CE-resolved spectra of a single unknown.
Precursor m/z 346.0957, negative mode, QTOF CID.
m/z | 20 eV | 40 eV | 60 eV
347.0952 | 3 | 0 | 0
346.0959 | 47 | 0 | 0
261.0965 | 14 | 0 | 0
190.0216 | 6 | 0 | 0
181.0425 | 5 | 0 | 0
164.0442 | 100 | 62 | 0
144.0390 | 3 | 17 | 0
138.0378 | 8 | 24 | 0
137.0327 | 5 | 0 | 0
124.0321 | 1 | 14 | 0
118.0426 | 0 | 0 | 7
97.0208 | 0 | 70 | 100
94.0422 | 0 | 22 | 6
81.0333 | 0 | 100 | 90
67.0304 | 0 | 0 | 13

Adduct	[M-H]-
Fragments	261.0965 C10H12F3N4O-, 164.0442 C5H5F3N3-, 138.0378 C7H8NS-, 124.0321 C5H3FN3-, 81.0333 C5H5O-, 67.0304 C3H3N2-
Formula	C13H16F3N5OS
Smiles	N(C(=O)NC(C)(CC)c1nccs1)c1cnn(CC(F)(F)F)c1
